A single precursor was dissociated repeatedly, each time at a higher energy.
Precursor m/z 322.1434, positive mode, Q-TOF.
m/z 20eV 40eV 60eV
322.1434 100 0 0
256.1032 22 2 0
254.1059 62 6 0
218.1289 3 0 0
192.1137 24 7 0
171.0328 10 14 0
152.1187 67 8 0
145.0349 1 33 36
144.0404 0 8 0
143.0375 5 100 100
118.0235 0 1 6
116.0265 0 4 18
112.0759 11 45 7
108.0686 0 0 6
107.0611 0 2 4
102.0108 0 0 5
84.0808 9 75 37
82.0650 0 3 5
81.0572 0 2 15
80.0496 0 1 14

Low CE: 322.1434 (C15H21ClN5O+) most intense. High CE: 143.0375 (C6H8ClN2+) most intense.
What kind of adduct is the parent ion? [M+H]+. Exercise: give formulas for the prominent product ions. 254.1059 C12H17ClN3O+; 192.1137 C10H14N3O+; 171.0328 C7H8ClN2O+; 152.1187 C8H14N3+; 143.0375 C6H8ClN2+; 112.0759 C6H10NO+; 84.0808 C5H10N+; 81.0572 C5H7N+. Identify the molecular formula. C15H20ClN5O. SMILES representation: Cc1nn(CC(=O)N2CCCC2Cn2cccn2)c(C)c1Cl. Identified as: 2-(4-chloro-3,5-dimethyl-1H-pyrazol-1-yl)-1-{2-[(1H-pyrazol-1-yl)methyl]pyrrolidin-1-yl}ethan-1-one.
